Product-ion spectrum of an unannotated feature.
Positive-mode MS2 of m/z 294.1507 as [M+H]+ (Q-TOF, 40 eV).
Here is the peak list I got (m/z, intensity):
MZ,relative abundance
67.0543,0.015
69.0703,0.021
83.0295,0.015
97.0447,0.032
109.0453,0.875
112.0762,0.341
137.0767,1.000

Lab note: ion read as [M+H]+, so M = 294.1507 - 1.0073 = 293.1434 Da.
formula_candidates=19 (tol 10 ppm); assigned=C16H20FNO3; error=+2.4 ppm; rdbe=7
Identify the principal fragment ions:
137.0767 C9H10F+, loss of C7H11NO3
112.0762 C6H10NO+, loss of C10H11FO2
109.0453 C7H6F+, loss of C9H15NO3; fluorobenzyl
97.0447 C6H6F+, loss of C10H15NO3
Fragmentation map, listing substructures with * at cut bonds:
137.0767 *C(C)(C)c1cccc(F)c1
97.0447 *c1cccc(F)c1
Identified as CC(C)(C(=O)NC1CCC(C(=O)O)C1)c1cccc(F)c1 (molecular formula C16H20FNO3).
